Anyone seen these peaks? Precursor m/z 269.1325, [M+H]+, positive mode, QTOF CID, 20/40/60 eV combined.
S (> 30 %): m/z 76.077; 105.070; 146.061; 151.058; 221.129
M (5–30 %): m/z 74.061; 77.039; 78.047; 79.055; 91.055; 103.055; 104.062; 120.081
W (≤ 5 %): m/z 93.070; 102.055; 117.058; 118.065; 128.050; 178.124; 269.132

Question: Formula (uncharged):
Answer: C13H20N2O2S
Question: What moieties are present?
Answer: alcohol, urea, thioether, benzene ring
Question: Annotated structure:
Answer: O=C(NCc1cccc(CSC)c1)N(C)CCO
